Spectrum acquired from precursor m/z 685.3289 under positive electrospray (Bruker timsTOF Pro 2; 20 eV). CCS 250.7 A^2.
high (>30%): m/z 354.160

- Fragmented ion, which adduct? [2M+Na]+
- Best-fit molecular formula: C18H22FN3O2
